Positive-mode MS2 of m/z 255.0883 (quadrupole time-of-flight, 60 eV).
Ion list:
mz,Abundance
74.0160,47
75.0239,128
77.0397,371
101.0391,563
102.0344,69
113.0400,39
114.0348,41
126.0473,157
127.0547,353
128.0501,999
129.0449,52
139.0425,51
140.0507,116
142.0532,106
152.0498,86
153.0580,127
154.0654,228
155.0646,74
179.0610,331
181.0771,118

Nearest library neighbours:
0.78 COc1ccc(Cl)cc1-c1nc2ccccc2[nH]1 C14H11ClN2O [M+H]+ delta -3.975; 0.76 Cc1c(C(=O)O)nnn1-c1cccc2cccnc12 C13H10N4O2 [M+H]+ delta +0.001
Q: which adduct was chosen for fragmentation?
[M+H]+
Exact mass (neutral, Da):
254.0804
MolecularFormula:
C13H10N4O2
Which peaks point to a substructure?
77.0397 = phenyl
What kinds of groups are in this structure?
carboxylic acid, benzene ring, pyridine
Structure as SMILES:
Cc1c(C(=O)O)nnn1-c1ccc2ncccc2c1
